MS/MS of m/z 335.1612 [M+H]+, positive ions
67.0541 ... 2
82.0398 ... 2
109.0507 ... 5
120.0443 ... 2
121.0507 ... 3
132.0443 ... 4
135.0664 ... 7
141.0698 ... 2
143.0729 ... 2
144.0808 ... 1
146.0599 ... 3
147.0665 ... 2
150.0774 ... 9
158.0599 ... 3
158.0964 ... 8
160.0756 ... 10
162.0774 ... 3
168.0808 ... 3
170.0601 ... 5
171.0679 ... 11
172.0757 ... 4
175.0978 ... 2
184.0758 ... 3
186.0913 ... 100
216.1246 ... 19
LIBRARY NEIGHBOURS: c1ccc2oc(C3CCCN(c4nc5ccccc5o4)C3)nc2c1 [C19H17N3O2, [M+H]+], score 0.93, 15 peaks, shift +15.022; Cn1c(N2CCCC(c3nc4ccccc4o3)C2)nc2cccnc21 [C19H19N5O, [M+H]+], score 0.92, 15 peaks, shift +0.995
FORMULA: C18H18N6O
GROUPS: benzene ring; piperidine
SMILES: Cc1nnc2c(N3CCCC(c4nc5ccccc5o4)C3)nccn12
INSTRUMENT: Orbitrap ID-X
COLLISION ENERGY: NCE 60%
